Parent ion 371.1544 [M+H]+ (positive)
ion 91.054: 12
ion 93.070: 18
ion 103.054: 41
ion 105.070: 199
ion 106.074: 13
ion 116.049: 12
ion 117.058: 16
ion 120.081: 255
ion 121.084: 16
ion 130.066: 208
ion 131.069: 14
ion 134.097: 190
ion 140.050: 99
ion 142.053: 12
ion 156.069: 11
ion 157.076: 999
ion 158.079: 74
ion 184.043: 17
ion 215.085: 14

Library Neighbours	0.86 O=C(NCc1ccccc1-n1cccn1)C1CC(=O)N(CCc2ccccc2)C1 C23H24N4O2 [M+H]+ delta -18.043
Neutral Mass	370.1463
Formula	C19H22N4O2S
Smiles	CNS(=O)(=O)Cc1ccccc1CNCc1c[nH]nc1-c1ccccc1
Name	N-methyl-1-[2-({[(3-phenyl-1H-pyrazol-4-yl)methyl]amino}methyl)phenyl]methanesulfonamide
Instrument	Bruker timsTOF Pro 2
Collision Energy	40 eV
Ccs	185.4
